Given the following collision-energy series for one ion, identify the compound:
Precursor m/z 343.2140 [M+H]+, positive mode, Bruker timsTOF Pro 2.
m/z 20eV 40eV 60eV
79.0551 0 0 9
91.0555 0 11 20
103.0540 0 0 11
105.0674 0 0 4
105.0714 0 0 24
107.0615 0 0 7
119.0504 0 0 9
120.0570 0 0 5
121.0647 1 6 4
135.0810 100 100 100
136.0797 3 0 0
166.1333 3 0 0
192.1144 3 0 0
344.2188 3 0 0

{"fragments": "135.0810 C9H11O+, 105.0714 C8H9+, 103.0540 C8H7+, 91.0555 C7H7+", "formula": "C19H26N4O2", "smiles": "COc1ccc(CNC(=O)N2CCC(Cc3cnn(C)c3)C2)cc1C"}
